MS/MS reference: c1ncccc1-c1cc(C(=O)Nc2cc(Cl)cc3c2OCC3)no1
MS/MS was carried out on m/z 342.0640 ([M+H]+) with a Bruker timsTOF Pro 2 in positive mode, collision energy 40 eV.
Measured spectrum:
[78.0351, 2] [C5H4N+]
[79.0425, 10] [C5H5N+]
[92.0501, 3]
[102.0347, 2] [C7H4N+]
[104.0504, 2] [C7H6N+]
[105.0459, 5]
[106.0294, 4] [C6H4NO+]
[119.0609, 6] [C7H7N2+]
[129.0456, 11] [C8H5N2+]
[147.0560, 100] [C8H7N2O+]
[263.0695, 3]
[278.0927, 3] [C16H12N3O2+]
Ion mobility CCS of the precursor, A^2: 195.0
